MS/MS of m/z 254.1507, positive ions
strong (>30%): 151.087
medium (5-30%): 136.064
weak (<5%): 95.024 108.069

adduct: [M+H]+
neutral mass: 253.1426
formula: C12H19N3O3
groups: carboxylic acid, amide, pyrazole
smiles: C(C)(C)(C)c1cc(C(=O)NCC(C)C(=O)O)[nH]n1
instrument: Bruker timsTOF Pro 2
collision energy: 40 eV
ccs: 162.2
